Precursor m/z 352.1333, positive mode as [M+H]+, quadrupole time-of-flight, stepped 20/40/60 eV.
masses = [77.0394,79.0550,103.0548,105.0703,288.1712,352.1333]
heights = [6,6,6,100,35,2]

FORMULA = C16H21N3O4S
FRAGMENTS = 105.0703 C8H9+, 103.0548 C8H7+, 77.0394 C6H5+
RDBE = 8
SMILES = Cc1cccc(CS(=O)(=O)NCC2CCC(c3nc(C)no3)O2)c1
